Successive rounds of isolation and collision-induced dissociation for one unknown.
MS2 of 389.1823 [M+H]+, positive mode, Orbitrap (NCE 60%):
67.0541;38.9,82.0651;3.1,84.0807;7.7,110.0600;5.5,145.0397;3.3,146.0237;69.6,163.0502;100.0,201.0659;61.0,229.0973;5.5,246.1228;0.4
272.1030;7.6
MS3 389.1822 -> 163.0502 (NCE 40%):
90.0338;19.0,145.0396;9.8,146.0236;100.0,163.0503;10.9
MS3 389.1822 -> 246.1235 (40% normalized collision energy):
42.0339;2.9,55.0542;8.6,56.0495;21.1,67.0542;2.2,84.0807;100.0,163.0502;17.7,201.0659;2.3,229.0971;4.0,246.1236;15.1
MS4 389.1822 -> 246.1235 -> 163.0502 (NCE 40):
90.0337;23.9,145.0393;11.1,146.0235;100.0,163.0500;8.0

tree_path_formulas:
C19H25N4O5+ -(C11H18N2O3)-> C8H7N2O2+
C19H25N4O5+ -(C6H9NO3)-> C13H16N3O2+ -(C5H9N)-> C8H7N2O2+
Elemental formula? C19H24N4O5
Tentative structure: CCOC(=O)C(C)NC(=O)N1CCC(n2c(=O)[nH]c3ccccc3c2=O)CC1
